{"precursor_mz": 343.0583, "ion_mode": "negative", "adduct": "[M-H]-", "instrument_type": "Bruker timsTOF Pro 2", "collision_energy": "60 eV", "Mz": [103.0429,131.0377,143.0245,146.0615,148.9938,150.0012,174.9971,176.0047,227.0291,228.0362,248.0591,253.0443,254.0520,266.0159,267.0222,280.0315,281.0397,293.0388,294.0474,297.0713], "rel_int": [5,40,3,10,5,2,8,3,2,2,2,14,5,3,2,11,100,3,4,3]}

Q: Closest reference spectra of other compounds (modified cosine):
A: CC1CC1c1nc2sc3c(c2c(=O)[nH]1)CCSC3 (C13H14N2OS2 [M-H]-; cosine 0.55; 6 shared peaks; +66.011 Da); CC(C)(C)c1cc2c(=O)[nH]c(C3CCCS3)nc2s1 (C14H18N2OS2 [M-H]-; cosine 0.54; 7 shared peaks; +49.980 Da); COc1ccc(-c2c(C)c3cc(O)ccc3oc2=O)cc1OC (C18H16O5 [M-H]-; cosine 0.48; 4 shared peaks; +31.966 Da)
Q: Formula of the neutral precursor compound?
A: C17H16N2O2S2
Q: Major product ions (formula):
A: 294.0474 C16H10N2O2S-; 281.0397 C15H9N2O2S-; 280.0315 C15H8N2O2S-; 266.0159 C14H6N2O2S-; 254.0520 C14H10N2OS-; 253.0443 C14H9N2OS-; 174.9971 C8H3N2OS-; 148.9938 C7H3NOS-
Q: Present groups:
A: methoxy; thioether; benzene ring; thiophene; pyrimidine
Q: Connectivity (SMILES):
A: COc1cccc(Cc2nc3sc4c(c3c(=O)[nH]2)CCSC4)c1
